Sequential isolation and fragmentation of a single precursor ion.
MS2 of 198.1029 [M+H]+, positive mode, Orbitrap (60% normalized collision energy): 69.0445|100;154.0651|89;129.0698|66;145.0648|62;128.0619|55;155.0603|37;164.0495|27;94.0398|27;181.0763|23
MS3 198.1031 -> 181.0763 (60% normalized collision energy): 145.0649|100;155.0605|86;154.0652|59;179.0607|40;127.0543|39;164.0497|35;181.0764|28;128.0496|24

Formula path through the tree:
C12H12N3+ -(H3N)-> C12H9N2+
Formula: C12H11N3
Class: Benzenoids > Benzene and substituted derivatives > Styrenes
Smiles: Nc1nccc(C=Cc2ccccc2)n1
